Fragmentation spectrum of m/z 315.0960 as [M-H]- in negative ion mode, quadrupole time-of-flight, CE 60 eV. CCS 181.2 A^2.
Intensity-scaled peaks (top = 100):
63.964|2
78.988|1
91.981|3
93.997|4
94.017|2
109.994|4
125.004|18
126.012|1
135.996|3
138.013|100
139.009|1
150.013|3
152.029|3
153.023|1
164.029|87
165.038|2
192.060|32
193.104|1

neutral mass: 316.1028
precursor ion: C12H19N4O2S2-
fragments: 192.060 C9H10N3S-; 164.029 C7H6N3S-; 138.013 C5H4N3S-
formula: C12H20N4O2S2
rdbe: 5
groups: aniline nitrogen; sulfonamide; thioether; piperidine; pyrimidine
smiles: CSc1cnc(N2CCCC(CNS(C)(=O)=O)C2)nc1
